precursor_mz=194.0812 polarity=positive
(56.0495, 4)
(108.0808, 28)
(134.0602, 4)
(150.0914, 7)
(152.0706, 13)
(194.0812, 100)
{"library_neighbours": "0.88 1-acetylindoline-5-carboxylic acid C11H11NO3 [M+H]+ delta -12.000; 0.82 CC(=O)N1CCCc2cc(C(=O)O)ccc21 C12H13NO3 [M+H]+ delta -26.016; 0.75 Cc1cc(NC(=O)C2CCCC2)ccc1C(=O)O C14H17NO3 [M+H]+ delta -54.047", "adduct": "[M+H]+", "neutral_mass": "193.0739", "candidate_formulas": "C10H11NO3 (+0.2 ppm), C8H13F2NS (+1.3 ppm), C5H12ClN5O (+4.6 ppm)", "formula": "C10H11NO3", "precursor_ion": "C10H12NO3+", "fragments": "152.0706 C8H10NO2+, 150.0914 C9H12NO+, 108.0808 C7H10N+", "neutral_losses": "C2H2O (ketene) to 152.0706, CO2 (carbon dioxide) to 150.0914", "smiles": "CC(=O)N(C)c1ccc(C(=O)O)cc1", "instrument": "Orbitrap ID-X", "collision_energy": "NCE 20%"}
